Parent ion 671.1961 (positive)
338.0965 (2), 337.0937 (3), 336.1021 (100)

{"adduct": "[2M+H]+", "neutral_mass": "335.0940", "formula": "C15H17N3O4S", "rdbe": "9", "instrument": "Bruker timsTOF Pro 2", "collision_energy": "20 eV", "ccs": "248.6"}
